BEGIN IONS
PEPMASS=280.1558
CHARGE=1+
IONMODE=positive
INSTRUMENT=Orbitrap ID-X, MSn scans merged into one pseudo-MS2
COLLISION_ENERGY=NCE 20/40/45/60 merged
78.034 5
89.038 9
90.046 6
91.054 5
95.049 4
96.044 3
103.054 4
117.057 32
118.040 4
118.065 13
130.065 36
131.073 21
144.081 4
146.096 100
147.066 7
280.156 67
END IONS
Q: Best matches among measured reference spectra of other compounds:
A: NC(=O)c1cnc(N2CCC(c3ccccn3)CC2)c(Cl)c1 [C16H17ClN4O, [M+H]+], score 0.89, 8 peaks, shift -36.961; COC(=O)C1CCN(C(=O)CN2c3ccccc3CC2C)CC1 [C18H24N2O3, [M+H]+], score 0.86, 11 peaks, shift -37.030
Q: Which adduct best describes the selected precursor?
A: [M+H]+
Q: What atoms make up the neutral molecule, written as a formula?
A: C16H17N5
Q: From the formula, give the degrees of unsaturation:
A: 11
Q: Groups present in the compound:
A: pyridine, piperidine, pyrimidine
Q: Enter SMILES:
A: c1ccc(C2CCN(c3ncnc4[nH]ccc34)CC2)nc1
